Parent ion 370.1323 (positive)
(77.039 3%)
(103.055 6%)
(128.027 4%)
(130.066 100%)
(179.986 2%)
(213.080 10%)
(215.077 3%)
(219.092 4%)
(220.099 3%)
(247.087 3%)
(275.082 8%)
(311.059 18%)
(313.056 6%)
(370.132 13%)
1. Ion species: [M+NH4]+
2. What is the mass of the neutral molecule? 352.0994
3. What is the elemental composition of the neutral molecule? C18H16N4O2S
4. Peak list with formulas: 311.059 C15H11N4O2S+; 130.066 C9H8N+; 103.055 C8H7+
5. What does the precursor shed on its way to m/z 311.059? C3H9N
6. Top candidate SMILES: COc1cccc2c1N(C(=O)c1cnc(-c3ncccn3)s1)CCC2
7. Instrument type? Bruker timsTOF Pro 2
8. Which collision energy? stepped 20/40/60 eV
9. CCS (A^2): 193.3
